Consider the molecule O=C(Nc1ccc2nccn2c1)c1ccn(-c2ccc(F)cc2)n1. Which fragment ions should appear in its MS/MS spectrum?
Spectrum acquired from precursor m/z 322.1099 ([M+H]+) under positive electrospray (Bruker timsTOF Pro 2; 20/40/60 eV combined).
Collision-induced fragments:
91.030 <3>, 109.045 <3>, 117.046 <2>, 119.024 <13>, 136.056 <4>, 160.051 <100>, 163.067 <17>, 322.112 <93>
